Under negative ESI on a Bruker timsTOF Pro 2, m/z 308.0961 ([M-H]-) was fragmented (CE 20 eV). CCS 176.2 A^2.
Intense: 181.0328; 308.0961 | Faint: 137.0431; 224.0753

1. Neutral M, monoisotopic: 309.1035
2. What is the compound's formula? C15H19NO4S
3. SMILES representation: Cc1ccsc1C1CC1C(=O)N1CCOC(CC(=O)O)C1
